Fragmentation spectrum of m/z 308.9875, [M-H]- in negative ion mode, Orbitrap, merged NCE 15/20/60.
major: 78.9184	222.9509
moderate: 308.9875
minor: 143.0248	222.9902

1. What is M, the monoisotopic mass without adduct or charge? 309.9953
2. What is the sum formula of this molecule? C12H11BrN2O3
3. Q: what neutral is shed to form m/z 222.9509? C4H6O2
4. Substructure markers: 78.9184 = bromide
5. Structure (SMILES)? CC(Cn1cnc2ccc(Br)cc2c1=O)C(=O)O
